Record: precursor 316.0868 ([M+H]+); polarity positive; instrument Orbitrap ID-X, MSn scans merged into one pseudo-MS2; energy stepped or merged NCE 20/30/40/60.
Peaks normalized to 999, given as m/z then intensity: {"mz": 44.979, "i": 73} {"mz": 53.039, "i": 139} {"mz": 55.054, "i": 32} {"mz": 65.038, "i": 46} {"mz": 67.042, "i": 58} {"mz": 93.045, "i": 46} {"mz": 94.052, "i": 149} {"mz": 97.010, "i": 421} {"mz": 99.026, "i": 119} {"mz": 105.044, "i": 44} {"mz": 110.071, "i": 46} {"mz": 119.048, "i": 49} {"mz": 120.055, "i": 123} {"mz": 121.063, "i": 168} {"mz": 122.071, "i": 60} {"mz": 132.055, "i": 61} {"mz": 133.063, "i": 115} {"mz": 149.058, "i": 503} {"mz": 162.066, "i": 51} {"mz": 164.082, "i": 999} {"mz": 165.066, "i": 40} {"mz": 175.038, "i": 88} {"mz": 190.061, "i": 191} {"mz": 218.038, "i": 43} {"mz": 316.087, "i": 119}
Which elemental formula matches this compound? C14H13N5O2S
Can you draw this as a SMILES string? COc1cc(NC(=O)Cc2cccs2)cc(-n2cnnn2)c1
